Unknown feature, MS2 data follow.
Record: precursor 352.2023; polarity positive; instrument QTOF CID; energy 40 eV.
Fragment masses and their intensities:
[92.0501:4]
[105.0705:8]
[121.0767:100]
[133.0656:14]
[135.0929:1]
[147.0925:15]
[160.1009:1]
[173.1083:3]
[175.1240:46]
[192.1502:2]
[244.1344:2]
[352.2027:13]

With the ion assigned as [M+H]+, the free molecule has mass 352.2023 - 1.0073 = 351.1950.
Mass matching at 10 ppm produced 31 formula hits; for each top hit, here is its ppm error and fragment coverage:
C21H25N3O2 +1.0 ppm, 99%
C18H26FN3O3 -2.3 ppm, 99%
C14H22FN9O +5.4 ppm, 97%
C18H29N3O2S -8.6 ppm, 99%
Candidate C21H25N3O2 preferred (+1.0 ppm, RDBE 11); candidates such as C18H26FN3O3 achieve the same coverage only with more heteroatom kinds.
Assign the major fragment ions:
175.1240 C11H15N2+, loss of C10H11NO2
173.1083 C11H13N2+, loss of C10H13NO2
147.0925 C9H11N2+, loss of C12H15NO2
133.0656 C9H9O+, loss of C12H17N3O
121.0767 C7H9N2+, loss of C14H17NO2
105.0705 C8H9+, loss of C13H17N3O2
92.0501 C6H6N+, loss of C15H20N2O2
Identified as Cc1cccc(N2CCC(NC(=O)C3COc4ccccc4C3)CC2)n1 (molecular formula C21H25N3O2).
